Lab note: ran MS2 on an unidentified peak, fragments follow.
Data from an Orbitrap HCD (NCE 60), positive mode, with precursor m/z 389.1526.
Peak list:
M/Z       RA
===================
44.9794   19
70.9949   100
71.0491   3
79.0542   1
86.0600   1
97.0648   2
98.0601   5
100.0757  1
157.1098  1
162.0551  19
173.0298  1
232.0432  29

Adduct [M+H]+ -> M = 389.1526 - 1.0073 = 388.1453 Da
Formula: C20H24N2O4S, -0.9 ppm, RDBE 10 (one of 63 candidates at 5 ppm).
Assign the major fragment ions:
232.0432 C12H10NO2S+, loss of C8H15NO2
98.0601 C5H8NO+, loss of C15H17NO3S
71.0491 C4H7O+, loss of C16H18N2O3S
Pieces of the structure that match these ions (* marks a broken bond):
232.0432 *Cc1csc(-c2ccc(C(=O)OC)cc2)n1
98.0601 *CN1CCOC(*)C1
71.0491 *C1CCCO1
The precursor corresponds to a C20H24N2O4S species with structure COC(=O)c1ccc(-c2nc(CN3CCOC(C4CCCO4)C3)cs2)cc1.
